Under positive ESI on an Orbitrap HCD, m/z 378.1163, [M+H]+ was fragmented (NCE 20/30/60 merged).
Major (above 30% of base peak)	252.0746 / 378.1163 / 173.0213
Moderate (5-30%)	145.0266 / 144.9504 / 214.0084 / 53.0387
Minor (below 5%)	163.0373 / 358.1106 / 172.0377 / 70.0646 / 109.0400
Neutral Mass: 377.1100
Formula: C17H14F3N5O2
Groups: amide, benzene ring, pyrazole, pyrimidine, trifluoromethyl
Smiles: Cc1cc(NC(=O)c2cccc(C(F)(F)F)c2)n(-c2nc(=O)cc(C)[nH]2)n1
